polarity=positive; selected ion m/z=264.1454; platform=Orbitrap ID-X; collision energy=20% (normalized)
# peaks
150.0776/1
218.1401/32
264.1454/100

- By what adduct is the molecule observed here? [M+H]+
- Provide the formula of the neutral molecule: C12H17N5O2
- Label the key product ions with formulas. 218.1401 C11H16N5+
- In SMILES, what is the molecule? CCCCC(Nc1cc(C)nc2ncnn12)C(=O)O
